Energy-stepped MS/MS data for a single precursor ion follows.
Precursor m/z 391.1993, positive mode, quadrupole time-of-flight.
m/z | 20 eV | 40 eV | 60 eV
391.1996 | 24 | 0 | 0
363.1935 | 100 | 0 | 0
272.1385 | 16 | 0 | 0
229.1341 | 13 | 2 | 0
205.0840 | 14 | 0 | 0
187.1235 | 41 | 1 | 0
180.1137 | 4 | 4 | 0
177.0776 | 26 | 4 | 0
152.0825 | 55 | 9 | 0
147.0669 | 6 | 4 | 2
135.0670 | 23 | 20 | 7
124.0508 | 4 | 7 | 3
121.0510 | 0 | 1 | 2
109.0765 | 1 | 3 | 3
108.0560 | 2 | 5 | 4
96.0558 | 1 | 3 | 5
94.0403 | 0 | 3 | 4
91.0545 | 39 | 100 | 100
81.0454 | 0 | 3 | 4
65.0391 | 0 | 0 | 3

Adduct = [M+H]+
Formula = C20H22N8O
Smiles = Cc1nn(Cc2ccccc2)c(C)c1C1COCCN1c1nccn2nnnc12
